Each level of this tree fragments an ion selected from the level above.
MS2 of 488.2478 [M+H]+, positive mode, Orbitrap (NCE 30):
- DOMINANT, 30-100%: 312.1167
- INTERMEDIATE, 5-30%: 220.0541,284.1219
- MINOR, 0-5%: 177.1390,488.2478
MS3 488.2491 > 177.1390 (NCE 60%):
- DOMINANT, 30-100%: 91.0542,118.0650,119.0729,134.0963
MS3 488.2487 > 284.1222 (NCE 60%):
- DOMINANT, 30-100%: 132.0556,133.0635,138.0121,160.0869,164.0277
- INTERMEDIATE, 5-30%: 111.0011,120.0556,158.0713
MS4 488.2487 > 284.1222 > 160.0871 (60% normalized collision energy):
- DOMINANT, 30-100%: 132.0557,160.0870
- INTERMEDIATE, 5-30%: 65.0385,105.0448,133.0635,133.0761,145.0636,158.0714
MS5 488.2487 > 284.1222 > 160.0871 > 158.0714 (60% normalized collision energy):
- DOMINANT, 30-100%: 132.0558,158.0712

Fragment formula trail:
C28H34N5OS+ -(C17H17N3OS)-> C11H17N2+
C28H34N5OS+ -(C12H16N2O)-> C16H18N3S+ -(C7H8S)-> C9H10N3+ -(H2)-> C9H8N3+
Molecular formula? C28H33N5OS. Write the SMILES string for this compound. c1(N2CCCC(C(=O)N3CCN(c4cccc(C)c4)CC3)C2)nccnc1Sc1ccc(C)cc1. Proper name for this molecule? 2-{3-[4-(3-METHYLPHENYL)PIPERAZINE-1-CARBONYL]PIPERIDIN-1-YL}-3-[(4-METHYLPHENYL)SULFANYL]PYRAZINE.
